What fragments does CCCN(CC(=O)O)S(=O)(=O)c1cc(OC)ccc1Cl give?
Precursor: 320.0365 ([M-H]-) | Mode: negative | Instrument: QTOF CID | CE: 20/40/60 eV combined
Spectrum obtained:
strong (>30%): 204.974
medium (5-30%): 141.011 262.031 320.038
weak (<5%): 64.972 98.932
Collision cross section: 166.6
